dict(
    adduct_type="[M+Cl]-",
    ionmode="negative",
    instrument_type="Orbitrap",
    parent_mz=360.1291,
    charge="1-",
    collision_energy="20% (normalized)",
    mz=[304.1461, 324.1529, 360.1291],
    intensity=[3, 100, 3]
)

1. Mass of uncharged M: 325.1602
2. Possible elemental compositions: C16H21F2N3O2 (-1.5 ppm), C13H28ClN3O2S (+1.9 ppm), C17H25FNO2P (-3.1 ppm); 16 CHNOPSFCl formulas within 5 ppm
3. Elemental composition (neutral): C16H21F2N3O2
4. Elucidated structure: O=C(Nc1cnc2c(c1)CCCC2)N1CCC(F)(F)C(CO)C1
